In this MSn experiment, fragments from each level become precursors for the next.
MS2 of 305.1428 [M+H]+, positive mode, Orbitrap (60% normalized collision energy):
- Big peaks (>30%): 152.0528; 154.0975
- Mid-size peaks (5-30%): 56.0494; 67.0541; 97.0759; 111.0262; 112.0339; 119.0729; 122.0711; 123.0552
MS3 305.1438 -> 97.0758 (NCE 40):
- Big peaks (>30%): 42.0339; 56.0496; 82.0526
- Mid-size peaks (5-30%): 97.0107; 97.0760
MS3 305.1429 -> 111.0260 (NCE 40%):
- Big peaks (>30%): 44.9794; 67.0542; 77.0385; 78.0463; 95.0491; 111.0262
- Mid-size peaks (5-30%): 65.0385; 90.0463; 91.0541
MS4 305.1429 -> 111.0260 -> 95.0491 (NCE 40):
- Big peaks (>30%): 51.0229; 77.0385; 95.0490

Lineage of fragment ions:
C15H21N4OS+ -(C10H12N2OS)-> C5H9N2+
Q: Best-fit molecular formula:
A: C15H20N4OS
Q: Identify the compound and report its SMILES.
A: COc1nc(C)cc(N(C)Cc2nc3c(s2)CCCC3)n1
